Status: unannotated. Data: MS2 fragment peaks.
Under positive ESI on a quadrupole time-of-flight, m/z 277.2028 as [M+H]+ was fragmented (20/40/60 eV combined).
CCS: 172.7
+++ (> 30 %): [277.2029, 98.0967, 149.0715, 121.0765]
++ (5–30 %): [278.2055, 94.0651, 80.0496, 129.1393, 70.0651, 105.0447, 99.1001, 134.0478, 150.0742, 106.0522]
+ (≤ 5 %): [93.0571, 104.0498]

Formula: C15H24N4O
Smiles: CN1CCC(N(C)C(=O)C2CC2c2cnn(C)c2)CC1
